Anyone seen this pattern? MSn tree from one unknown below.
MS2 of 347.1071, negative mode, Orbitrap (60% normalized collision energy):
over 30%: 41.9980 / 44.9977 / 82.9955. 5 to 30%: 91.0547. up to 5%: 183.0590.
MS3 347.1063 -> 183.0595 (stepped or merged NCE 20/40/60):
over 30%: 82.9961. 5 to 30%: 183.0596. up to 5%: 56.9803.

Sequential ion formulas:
C17H19N2O4S- -(C9H8O3)-> C8H11N2OS-
{"adduct": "[M+HCOO]-", "formula": "C16H18N2O2S", "smiles": "O=C(Cc1ccccc1)NCCCNC(=O)c1cccs1"}
